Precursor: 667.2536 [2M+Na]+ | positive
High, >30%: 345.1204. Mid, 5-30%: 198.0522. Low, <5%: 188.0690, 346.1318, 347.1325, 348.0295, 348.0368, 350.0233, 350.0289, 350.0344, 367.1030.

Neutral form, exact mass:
322.1317
What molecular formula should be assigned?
C19H18N2O3
Fragmentation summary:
345.1204 C19H18N2NaO3+, 198.0522 C10H9NNaO2+
RDB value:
12
Annotated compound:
indole-3-acetyl-phenylalanine
Identify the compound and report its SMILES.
O=C(Cc1c[nH]c2ccccc12)NC(Cc1ccccc1)C(=O)O
Which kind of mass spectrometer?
Bruker timsTOF Pro 2
Collision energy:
40 eV
Collision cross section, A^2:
246.1
